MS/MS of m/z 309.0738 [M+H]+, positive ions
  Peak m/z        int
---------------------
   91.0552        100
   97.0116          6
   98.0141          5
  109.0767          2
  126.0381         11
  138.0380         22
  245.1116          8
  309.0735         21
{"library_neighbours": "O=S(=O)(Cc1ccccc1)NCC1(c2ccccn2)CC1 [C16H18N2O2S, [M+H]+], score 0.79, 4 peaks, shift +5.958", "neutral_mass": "308.0653", "formula": "C14H16N2O2S2", "fragments": "138.0380 C7H8NS+; 126.0381 C6H8NS+; 91.0552 C7H7+", "rdbe": "8", "smiles": "O=S(=O)(Cc1ccccc1)NCc1nc(C2CC2)cs1", "instrument": "Bruker timsTOF Pro 2", "collision_energy": "20/40/60 eV combined"}
